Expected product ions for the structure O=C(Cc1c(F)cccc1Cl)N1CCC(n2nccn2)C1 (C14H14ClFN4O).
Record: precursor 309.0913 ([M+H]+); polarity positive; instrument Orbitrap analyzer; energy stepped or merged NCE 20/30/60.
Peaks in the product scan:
70.065 / 0.65 C4H8N+, 139.097 / 1.00 C6H11N4+, 143.005 / 0.73 C7H5ClF+, 309.091 / 0.55 C14H15ClFN4O+
